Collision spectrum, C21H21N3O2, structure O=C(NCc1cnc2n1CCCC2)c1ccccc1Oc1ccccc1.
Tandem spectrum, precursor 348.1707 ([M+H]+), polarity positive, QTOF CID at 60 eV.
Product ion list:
107.061 (18, C6H7N2+), 115.055 (10), 123.092 (19, C7H11N2+), 135.092 (88, C8H11N2+), 141.070 (22, C11H9+), 150.103 (13, C8H12N3+), 197.060 (100, C13H9O2+)
